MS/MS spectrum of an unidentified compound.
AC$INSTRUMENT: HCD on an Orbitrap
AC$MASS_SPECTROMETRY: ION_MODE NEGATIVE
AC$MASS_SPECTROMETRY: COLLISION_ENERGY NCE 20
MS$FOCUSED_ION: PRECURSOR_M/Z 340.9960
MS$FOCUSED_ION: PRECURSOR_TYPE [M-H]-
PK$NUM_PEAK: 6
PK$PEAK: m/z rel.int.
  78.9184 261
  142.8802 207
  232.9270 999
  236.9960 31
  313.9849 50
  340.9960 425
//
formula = C13H15BrN2O2S
smiles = Cc1cccc(S(=O)(=O)NC2(C#N)CC2(C)C)c1Br
